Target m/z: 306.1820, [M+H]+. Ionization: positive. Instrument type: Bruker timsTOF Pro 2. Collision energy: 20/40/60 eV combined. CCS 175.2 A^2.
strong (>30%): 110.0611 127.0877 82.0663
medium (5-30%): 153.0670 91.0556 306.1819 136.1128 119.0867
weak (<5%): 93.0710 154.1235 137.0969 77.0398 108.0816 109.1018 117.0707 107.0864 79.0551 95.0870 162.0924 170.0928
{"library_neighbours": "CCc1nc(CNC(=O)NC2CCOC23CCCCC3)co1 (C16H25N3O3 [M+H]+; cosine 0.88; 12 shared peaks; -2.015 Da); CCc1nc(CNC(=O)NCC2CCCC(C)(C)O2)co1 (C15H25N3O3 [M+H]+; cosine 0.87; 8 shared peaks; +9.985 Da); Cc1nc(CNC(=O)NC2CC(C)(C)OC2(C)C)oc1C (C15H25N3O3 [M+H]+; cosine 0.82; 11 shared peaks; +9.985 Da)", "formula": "C16H23N3O3", "smiles": "CCc1nc(CNC(=O)NCC23CC2COC32CCC2)co1"}
